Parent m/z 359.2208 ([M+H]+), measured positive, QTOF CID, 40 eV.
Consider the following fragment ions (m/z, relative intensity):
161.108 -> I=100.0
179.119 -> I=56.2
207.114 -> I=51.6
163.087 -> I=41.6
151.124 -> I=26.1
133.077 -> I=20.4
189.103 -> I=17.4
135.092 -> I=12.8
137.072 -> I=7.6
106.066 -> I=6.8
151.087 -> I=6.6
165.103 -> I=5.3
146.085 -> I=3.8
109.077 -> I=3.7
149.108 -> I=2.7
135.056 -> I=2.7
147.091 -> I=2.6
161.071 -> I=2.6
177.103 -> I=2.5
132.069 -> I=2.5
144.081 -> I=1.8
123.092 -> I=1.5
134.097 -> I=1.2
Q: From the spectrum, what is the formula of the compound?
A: C18H26N6O2
Q: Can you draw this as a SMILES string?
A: C1CC(n2ccnn2)CN(C(=O)c2cn(CC)nc2C2CCOCC2)C1
